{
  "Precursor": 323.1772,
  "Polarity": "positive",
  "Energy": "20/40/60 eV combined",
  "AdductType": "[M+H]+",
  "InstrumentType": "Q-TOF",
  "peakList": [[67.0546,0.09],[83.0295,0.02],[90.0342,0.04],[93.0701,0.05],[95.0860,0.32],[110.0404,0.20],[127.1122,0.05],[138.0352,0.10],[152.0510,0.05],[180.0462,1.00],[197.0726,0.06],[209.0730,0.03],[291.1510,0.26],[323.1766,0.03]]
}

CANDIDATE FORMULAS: C17H23FN2O3 (+2.0 ppm), C13H22N8S (+3.4 ppm), C15H23ClN6 (+8.2 ppm), C14H27FN2O3S (-8.4 ppm); 28 CHNOPSFCl formulas within 10 ppm
FORMULA: C17H23FN2O3
RDBE: 7
SMILES: COC1(C)CC(NC(=O)c2ccc(F)c(NC(C)=O)c2)C1(C)C
NAME: 3-acetamido-4-fluoro-N-(3-methoxy-2,2,3-trimethylcyclobutyl)benzamide
